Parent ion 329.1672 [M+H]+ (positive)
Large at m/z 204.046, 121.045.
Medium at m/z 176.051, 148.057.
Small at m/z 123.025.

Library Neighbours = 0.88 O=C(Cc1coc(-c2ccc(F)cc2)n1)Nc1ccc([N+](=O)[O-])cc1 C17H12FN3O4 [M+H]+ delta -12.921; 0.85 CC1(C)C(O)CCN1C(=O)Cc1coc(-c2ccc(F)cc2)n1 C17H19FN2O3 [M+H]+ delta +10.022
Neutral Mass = 328.1587
Candidate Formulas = C21H25ClO (+1.6 ppm), C19H21FN2O2 (+3.7 ppm), C18H29ClOS (-8.7 ppm), C14H24N4O3S (+9.2 ppm); 42 CHNOPSFCl formulas within 10 ppm
Formula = C19H21FN2O2
Fragments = 204.046 C11H7FNO2+, 176.051 C10H7FNO+, 148.057 C9H7FN+
Groups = amide; benzene ring; aryl fluoride
Smiles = CC1(C)CN(C(=O)Cc2coc(-c3ccc(F)cc3)n2)C1C1CC1
Instrument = Bruker timsTOF Pro 2
Collision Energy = 40 eV
